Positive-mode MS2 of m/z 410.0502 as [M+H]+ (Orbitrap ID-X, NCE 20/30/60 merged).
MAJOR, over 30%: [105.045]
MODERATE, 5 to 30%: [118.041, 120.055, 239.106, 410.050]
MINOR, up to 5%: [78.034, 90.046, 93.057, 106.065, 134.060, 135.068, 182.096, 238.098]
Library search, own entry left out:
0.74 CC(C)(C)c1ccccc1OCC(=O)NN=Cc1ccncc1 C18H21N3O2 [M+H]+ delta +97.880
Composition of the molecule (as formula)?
C20H16BrN3O2
Formula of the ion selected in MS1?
C20H17BrN3O2+
Peak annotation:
120.055 C6H6N3+, 105.045 C6H5N2+
Structural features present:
amide; benzene ring; pyridine; aryl bromide
Structure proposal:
O=C(NN=Cc1ccncc1)c1ccc(COc2ccccc2Br)cc1
